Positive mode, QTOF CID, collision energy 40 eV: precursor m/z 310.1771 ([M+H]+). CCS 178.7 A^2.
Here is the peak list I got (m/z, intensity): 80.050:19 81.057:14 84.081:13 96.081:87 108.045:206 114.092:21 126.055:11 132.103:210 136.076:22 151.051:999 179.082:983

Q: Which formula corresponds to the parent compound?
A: C15H23N3O4
Q: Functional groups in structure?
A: alcohol; urea; pyridine; pyrrolidine
Q: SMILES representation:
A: CCOc1ccc(NC(=O)N2CC(CO)C(CO)C2)nc1C
Q: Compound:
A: rac-(3R,4R)-N-(5-ethoxy-6-methylpyridin-2-yl)-3,4-bis(hydroxymethyl)pyrrolidine-1-carboxamide
